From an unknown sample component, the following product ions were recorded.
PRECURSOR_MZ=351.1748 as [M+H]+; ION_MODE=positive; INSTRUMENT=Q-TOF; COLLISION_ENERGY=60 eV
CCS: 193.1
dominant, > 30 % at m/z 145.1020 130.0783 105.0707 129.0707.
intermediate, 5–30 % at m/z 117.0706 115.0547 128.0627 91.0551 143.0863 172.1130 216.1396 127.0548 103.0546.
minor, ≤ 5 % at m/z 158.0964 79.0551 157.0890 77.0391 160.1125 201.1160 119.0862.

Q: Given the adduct [M+H]+, what is the neutral mass? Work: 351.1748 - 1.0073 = 350.1675 Da.
Got 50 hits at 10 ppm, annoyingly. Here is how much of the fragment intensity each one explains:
C18H24ClFN4 +0.5 ppm, 100%
C16H20F2N6O +2.4 ppm, 100%
C18H26N2O3S +3.2 ppm, 100%
C16H23FN6S -3.9 ppm, 100%
Equal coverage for C18H26N2O3S and C18H24ClFN4 in the MS/MS; the formula we report is C18H26N2O3S (+3.2 ppm, RDBE 7).
Consistent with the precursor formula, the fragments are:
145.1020 C11H13+, loss of C7H14N2O3S
143.0863 C11H11+, loss of C7H16N2O3S
130.0783 C10H10+, loss of C8H17N2O3S
129.0707 C10H9+, loss of C8H18N2O3S
128.0627 C10H8+, loss of C8H19N2O3S
117.0706 C9H9+, loss of C9H18N2O3S
115.0547 C9H7+, loss of C9H20N2O3S
105.0707 C8H9+, loss of C10H18N2O3S
91.0551 C7H7+, loss of C11H20N2O3S
ID: Cc1cc(C)cc(C2(C(=O)NCCN3CCS(=O)(=O)CC3)CC2)c1  FORMULA: C18H26N2O3S
